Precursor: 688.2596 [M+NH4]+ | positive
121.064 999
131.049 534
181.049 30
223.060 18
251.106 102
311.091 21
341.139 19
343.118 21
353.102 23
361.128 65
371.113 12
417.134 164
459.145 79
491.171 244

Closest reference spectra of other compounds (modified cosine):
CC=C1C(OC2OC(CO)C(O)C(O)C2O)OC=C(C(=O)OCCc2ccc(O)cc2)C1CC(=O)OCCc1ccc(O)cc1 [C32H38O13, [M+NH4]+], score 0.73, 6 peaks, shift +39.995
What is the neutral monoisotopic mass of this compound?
670.2262
What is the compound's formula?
C34H38O14
Q: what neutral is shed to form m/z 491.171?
C6H15NO6
Rings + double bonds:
16
Deduced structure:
COC(=O)C1=COC(OC2OC(CO)C(O)C(O)C2O)C(=CCOC(=O)C=Cc2ccccc2)C1CC(=O)OCCc1ccc(O)cc1
Instrument:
Orbitrap ID-X
Which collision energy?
NCE 15%
